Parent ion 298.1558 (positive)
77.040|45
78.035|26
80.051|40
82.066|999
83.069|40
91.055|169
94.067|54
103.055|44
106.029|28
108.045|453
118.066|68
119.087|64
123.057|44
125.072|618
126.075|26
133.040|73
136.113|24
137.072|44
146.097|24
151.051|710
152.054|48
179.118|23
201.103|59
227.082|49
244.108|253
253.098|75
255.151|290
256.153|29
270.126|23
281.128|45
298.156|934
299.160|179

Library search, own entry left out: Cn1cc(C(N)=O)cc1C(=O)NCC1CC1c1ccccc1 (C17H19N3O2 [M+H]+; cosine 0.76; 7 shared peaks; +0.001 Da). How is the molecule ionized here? [M+H]+. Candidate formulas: C12H22F3N3S (-0.4 ppm), C8H21FN7O2P (+2.3 ppm), C17H19N3O2 (+2.7 ppm), C13H25ClFNO3 (-7.3 ppm), C12H17F2N7 (-9.5 ppm); 21 CHNOPSFCl formulas within 10 ppm. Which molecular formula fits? C17H19N3O2. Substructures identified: amide; benzene ring. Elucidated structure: c1cc(NC(=O)c2cc(C(N)=O)cn2C)ccc1C1CCC1. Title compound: N2-(4-cyclobutylphenyl)-1-methyl-1H-pyrrole-2,4-dicarboxamide. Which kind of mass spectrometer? Bruker timsTOF Pro 2. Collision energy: stepped 20/40/60 eV. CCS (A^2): 258.6.
